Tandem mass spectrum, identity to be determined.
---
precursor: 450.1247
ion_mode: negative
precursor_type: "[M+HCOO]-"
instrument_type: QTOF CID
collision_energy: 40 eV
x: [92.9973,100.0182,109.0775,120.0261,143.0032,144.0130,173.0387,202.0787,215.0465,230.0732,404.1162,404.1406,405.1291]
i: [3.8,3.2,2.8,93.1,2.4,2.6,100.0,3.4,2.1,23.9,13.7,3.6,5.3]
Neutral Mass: 405.1271
Precursor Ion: C19H21FN5O5S-
Fragments: 404.1162 C18H19FN5O3S-; 202.0787 C11H9FN3-; 173.0387 C6H9N2O2S-; 120.0261 C7H3FN-; 100.0182 C7H2N-
Neutral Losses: CH2O2 (formic acid from the adduct) to 404.1162
Formula: C18H20FN5O3S
Rdbe: 11
Groups: amide, sulfonamide, benzene ring, imidazole, aryl fluoride
Smiles: CNS(=O)(=O)c1cc(C(=O)NC(c2cccc(F)c2)c2nccn2C)n(C)c1
Name: N-[(3-fluorophenyl)(1-methyl-1H-imidazol-2-yl)methyl]-1-methyl-4-(methylsulfamoyl)-1H-pyrrole-2-carboxamide
